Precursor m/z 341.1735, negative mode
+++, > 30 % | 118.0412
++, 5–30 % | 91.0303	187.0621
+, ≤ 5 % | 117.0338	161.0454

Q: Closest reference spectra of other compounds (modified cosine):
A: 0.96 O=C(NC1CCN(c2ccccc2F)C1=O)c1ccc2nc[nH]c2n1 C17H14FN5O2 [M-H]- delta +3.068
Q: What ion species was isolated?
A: [M-H]-
Q: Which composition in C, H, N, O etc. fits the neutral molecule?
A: C17H22N6O2
Q: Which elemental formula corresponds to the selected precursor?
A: C17H21N6O2-
Q: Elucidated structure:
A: CN1CCC(N2CCC(NC(=O)c3ccc4nc[nH]c4n3)CC2)C1=O
Q: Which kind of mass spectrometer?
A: Bruker timsTOF Pro 2
Q: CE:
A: 60 eV
Q: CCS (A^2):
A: 185.5
